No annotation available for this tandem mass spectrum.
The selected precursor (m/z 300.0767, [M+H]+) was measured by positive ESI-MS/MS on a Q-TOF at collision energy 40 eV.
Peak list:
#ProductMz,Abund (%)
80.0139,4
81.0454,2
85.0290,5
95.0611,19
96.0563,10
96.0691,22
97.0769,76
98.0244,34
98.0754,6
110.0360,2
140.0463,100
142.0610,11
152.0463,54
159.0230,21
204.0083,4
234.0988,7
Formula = C10H13N5O4S
Name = 3-(3,5-dimethyl-1H-pyrazole-4-sulfonamido)-1-methyl-1H-pyrazole-5-carboxylic acid
Smiles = Cc1n[nH]c(C)c1S(=O)(=O)Nc1cc(C(=O)O)n(C)n1
